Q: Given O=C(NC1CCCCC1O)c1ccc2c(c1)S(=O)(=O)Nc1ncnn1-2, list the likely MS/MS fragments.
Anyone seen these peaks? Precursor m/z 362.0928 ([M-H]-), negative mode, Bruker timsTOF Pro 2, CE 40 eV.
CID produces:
[122.0070,44]
[156.0444,69]
[157.0520,357] C8H5N4-
[182.0474,214] C9H4N5-
[200.0578,125] C9H6N5O-
[216.1028,55] C13H14NO2-
[252.0895,29] C13H10N5O-
[259.1088,55]
[274.1192,251]
[280.1203,237] C15H14N5O-
[298.1310,999] C15H16N5O2-
[302.1143,36]
[362.0917,278] C15H16N5O4S-
CCS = 186.8
